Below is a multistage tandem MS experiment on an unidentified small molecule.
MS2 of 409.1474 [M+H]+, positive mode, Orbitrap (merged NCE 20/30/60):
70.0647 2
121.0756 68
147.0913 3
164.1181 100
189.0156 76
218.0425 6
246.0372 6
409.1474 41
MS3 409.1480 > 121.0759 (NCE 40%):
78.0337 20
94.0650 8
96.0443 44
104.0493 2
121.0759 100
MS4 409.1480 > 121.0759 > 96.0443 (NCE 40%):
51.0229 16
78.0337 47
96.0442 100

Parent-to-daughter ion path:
C19H20F3N4O3+ -(C12H11F3N2O3)-> C7H9N2+
{"formula": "C19H19F3N4O3", "smiles": "N1(c2ccccn2)CCN(C(=O)CNC(=O)c2ccc(OC(F)(F)F)cc2)CC1", "name": "N-{2-OXO-2-[4-(PYRIDIN-2-YL)PIPERAZIN-1-YL]ETHYL}-4-(TRIFLUOROMETHOXY)BENZAMIDE"}
